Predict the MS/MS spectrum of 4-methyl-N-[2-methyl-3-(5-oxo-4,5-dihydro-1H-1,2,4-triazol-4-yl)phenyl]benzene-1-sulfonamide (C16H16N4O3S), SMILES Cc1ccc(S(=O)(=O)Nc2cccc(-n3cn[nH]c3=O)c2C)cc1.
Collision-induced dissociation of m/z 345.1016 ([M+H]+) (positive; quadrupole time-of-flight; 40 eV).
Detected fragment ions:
**over 30%** 106.0656 [C7H8N+], 159.0560 [C9H7N2O+]
**5 to 30%** 91.0547 [C7H7+], 104.0500 [C7H6N+], 105.0579 [C7H7N+], 116.0498, 131.0612, 143.0615, 146.0720 [C8H8N3+], 147.0802, 148.0642, 172.0518 [C9H6N3O+], 173.0834 [C9H9N4+], 189.0774 [C9H9N4O+], 190.0857, 194.0973
CCS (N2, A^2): 176.6
